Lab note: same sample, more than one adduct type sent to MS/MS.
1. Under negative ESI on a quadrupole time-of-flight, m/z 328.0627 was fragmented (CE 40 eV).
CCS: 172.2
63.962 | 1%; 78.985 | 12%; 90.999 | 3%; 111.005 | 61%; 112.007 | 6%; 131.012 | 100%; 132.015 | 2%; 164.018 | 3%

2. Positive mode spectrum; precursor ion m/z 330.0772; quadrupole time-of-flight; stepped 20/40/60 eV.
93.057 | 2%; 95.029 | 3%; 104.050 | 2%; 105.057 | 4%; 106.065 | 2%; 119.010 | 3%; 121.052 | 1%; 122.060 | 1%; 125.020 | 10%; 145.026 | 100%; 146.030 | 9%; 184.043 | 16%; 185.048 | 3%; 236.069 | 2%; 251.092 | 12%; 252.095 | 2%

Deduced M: 329.0700 from 328.0627 as [M-H]-, 329.0699 from 330.0772 as [M+H]+.
FORMULA: C15H14F3NO2S
FRAGMENTS: from the [M-H]- precursor, 131.012 C6H2F3-, 111.005 C6HF2-, 78.985 CH3O2S-
SMILES: Cc1ccc(NCc2cc(F)c(F)c(F)c2)cc1S(C)(=O)=O
